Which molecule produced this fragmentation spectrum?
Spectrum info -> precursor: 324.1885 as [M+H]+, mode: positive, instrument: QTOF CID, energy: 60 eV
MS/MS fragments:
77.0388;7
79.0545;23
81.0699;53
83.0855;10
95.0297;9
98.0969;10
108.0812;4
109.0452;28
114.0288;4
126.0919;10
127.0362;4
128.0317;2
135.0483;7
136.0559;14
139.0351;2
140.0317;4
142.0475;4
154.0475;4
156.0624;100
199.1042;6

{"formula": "C17H23F2N3O", "smiles": "NC1CCCC(C(=O)N2CCN(c3cc(F)ccc3F)CC2)C1"}
